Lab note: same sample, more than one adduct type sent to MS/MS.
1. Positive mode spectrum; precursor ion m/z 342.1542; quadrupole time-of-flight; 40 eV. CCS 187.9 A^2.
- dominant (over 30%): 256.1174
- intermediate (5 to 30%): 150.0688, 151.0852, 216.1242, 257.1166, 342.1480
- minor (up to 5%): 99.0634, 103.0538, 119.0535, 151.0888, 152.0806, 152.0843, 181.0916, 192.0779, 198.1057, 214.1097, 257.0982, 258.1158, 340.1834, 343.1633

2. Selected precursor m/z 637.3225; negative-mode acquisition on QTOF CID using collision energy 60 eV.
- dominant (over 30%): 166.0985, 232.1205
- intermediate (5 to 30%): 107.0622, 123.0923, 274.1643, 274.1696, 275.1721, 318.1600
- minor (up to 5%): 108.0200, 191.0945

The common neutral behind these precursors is 319.1650 from 342.1542 as [M+Na]+; 319.1649 from 637.3225 as [2M-H]-.
- Which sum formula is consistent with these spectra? C15H21N5O3
- Annotate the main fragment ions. from the [2M-H]- precursor, 274.1696 C14H20N5O-, 232.1205 C11H14N5O-, 166.0985 C8H12N3O-, 123.0923 C7H11N2-, 107.0622 C6H7N2-
- Structure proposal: CC(C)(C)c1cc(C(=O)Nc2ccn(C(C)(C)C(=O)O)n2)[nH]n1
